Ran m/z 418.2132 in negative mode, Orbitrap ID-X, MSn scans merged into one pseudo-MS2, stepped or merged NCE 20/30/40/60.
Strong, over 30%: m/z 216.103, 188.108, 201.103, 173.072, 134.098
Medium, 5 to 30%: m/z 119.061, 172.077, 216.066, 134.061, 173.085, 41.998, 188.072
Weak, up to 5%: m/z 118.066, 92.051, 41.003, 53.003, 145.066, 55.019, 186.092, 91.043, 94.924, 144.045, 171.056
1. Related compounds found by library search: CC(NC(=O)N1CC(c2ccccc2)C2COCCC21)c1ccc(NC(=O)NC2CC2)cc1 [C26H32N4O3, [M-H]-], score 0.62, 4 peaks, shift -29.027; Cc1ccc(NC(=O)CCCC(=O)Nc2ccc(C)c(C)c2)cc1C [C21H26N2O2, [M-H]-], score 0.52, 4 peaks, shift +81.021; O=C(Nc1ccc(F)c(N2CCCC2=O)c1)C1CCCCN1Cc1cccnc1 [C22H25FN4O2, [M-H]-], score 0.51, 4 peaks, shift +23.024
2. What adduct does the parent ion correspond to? [M-H]-
3. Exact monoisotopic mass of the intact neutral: 419.2209
4. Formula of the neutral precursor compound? C25H29N3O3
5. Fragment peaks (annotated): 216.103 C13H14NO2-, 201.103 C12H13N2O-, 188.108 C12H14NO-, 173.072 C10H9N2O-, 134.098 C9H12N-
6. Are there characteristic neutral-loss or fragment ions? 41.998 = cyanate
7. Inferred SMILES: CC(C)c1ccc(NC(=O)C2CC(=O)N(c3cccc(NC(=O)C4CCC4)c3)C2)cc1
8. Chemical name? 1-(3-CYCLOBUTANEAMIDOPHENYL)-5-OXO-N-[4-(PROPAN-2-YL)PHENYL]PYRROLIDINE-3-CARBOXAMIDE
